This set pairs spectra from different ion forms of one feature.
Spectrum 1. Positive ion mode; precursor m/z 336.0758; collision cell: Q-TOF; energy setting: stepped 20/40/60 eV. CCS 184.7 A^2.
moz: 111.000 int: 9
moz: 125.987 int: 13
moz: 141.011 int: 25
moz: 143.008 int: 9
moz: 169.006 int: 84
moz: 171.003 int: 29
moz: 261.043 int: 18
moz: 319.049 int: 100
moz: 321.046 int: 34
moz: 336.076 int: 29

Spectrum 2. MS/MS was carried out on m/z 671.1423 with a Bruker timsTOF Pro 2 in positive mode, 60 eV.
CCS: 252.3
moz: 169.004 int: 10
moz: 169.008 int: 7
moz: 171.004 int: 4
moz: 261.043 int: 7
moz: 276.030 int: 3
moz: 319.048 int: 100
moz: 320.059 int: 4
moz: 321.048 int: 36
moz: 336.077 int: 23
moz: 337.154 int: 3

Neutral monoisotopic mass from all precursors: 335.0685 from 336.0758 as [M+H]+; 335.0675 from 671.1423 as [2M+H]+.
- Composition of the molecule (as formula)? C15H14ClN3O4
- Peak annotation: from the [M+H]+ precursor, 319.049 C15H12ClN2O4+, 261.043 C13H10ClN2O2+, 169.006 C8H6ClO2+, 141.011 C7H6ClO+, 111.000 C6H4Cl+
- Translate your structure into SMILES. COc1cc(Cl)cc(C(=O)Nc2cnc(OC)c(C(N)=O)c2)c1
